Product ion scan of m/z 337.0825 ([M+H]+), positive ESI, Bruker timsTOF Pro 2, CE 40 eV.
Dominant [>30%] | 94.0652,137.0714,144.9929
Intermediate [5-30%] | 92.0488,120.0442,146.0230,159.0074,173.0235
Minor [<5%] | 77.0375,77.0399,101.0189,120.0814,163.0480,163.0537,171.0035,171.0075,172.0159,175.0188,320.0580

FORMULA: C16H14F2N2O2S
SMILES: NC(=O)c1cccc(NC(=O)CCSc2ccc(F)c(F)c2)c1
NAME: 3-{3-[(3,4-difluorophenyl)sulfanyl]propanamido}benzamide
